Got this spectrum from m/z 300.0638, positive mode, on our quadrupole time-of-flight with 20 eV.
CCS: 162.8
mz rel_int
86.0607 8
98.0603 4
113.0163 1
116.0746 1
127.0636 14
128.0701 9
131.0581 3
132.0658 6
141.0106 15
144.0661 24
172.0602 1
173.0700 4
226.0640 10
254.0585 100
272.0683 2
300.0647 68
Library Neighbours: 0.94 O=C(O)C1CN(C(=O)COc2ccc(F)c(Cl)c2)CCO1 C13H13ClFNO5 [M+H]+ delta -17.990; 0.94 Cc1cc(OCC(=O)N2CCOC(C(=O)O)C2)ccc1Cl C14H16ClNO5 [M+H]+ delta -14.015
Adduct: [M+H]+
Formula: C13H14ClNO5
Fragments: 254.0585 C12H13ClNO3+, 226.0640 C11H13ClNO2+, 144.0661 C6H10NO3+, 141.0106 C7H6ClO+, 127.0636 C6H9NO2+
Neutral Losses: CH2O2 (formic acid (or H2O + CO)) to 254.0585
Smiles: O=C(O)C1CN(C(=O)COc2ccccc2Cl)CCO1
